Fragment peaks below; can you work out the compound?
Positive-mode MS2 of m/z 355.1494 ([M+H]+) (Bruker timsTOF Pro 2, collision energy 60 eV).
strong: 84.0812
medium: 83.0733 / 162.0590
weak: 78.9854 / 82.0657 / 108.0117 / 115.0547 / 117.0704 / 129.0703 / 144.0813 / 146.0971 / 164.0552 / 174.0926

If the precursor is [M+H]+, then M = 355.1494 - 1.0073 = 354.1421 Da.
77 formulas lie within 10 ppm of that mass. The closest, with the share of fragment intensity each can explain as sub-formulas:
C15H17F3N6O +1.5 ppm, 99%
C17H23FN2O3S +2.2 ppm, 100%
C11H19N10O2P -2.5 ppm, 99%
C17H26N2O2S2 -4.1 ppm, 100%
C11H24FN6O2PS +5.1 ppm, 100%
Fragments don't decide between C17H23FN2O3S and C17H26N2O2S2 here. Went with C17H23FN2O3S (+2.2 ppm, RDBE 7).
Major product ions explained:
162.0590 C6H12NO2S+, loss of C11H12FNO
117.0704 C9H9+, loss of C8H15FN2O3S
84.0812 C5H10N+, loss of C12H14FNO3S; tetrahydropyridinium (piperidine type)
83.0733 C5H9N+, loss of C12H15FNO3S
Fragment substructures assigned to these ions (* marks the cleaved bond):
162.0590 *C1CCCCN1S(C)(=O)=O
84.0812 *C1CCCCN1*
83.0733 *C1CCCCN1*
Best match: CS(=O)(=O)N1CCCCC1C(=O)N1CCC(F)(c2ccccc2)C1 [C17H23FN2O3S]
